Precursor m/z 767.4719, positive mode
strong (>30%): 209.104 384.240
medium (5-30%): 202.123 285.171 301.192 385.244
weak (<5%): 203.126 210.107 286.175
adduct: [2M+H]+
formula: C21H29N5O2
smiles: COC1CC(c2nncn2C)N(C(=O)N2CCC(Cc3ccccc3)CC2)C1
instrument: Bruker timsTOF Pro 2
collision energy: 40 eV
ccs: 276.8
